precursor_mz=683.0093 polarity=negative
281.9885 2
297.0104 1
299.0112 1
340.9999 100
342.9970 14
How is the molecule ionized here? [2M-H]-
Formula: C13H11ClN2O5S
Inferred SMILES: O(C)c1ccc(S(=O)(=O)Nc2ccc(Cl)c(C(=O)O)c2)cn1
MS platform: Bruker timsTOF Pro 2
Collision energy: 40 eV
CCS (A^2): 230.2
